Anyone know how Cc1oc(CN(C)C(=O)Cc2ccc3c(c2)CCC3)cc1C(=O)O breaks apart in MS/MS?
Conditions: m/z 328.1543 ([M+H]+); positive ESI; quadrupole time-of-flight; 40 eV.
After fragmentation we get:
79.018; 60
93.034; 38
121.029; 583
131.086; 164
139.039; 999
190.123; 32
CCS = 185.2
